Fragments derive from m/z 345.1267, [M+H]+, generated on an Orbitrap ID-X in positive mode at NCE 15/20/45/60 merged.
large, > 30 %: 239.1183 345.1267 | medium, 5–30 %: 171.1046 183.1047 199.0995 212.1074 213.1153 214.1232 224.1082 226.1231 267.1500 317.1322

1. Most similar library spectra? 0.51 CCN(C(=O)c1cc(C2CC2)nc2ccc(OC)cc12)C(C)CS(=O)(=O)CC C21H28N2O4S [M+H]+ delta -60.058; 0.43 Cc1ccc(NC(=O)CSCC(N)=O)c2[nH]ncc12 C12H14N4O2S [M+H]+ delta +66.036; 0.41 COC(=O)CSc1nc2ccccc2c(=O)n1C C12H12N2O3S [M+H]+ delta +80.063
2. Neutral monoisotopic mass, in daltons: 344.1195
3. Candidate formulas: C18H20N2O3S (-0.1 ppm), C17H22ClFO4 (+1.0 ppm), C13H27Cl2N2O2P (+2.0 ppm), C11H20N8OS2 (-2.1 ppm), C12H26Cl2N4OS (-2.9 ppm); 43 CHNOPSFCl formulas within 5 ppm
4. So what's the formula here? C18H20N2O3S
5. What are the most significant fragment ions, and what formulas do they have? 317.1322 C17H21N2O2S+; 267.1500 C17H19N2O+; 239.1183 C15H15N2O+; 199.0995 C13H13NO+; 171.1046 C12H13N+
6. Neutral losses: CO (carbon monoxide) to 317.1322
7. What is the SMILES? C1CC1c1cc(C(=O)N2CC[S+]([O-])CC2)c2cc(OC)ccc2n1
